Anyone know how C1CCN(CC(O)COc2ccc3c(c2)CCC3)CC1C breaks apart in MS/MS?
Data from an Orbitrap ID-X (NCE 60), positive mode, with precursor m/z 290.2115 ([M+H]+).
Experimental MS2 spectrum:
Dominant (> 30 %) | 112.1117 [C7H14N+]
Intermediate (5–30 %) | 55.0540 [C4H7+] / 58.0649 [C3H8N+] / 69.0695 [C5H9+] / 70.0648 [C4H8N+] / 91.0539 [C7H7+] / 98.0961 [C6H12N+] / 117.0696 [C9H9+] / 138.1274 [C9H16N+] / 140.1431 [C9H18N+] / 156.1380 [C9H18NO+]
Minor (≤ 5 %) | 124.1117 [C8H14N+]
